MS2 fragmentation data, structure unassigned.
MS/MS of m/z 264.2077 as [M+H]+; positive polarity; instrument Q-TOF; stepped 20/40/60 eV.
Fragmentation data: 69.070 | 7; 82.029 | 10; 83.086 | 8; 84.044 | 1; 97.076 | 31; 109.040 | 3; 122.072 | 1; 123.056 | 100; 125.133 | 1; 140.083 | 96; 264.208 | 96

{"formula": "C15H25N3O", "groups": "amide; pyrazole", "smiles": "CCC(NC(=O)c1cnn(C)c1C)C1CCCCC1", "name": "N-(1-cyclohexylpropyl)-1,5-dimethyl-1H-pyrazole-4-carboxamide"}
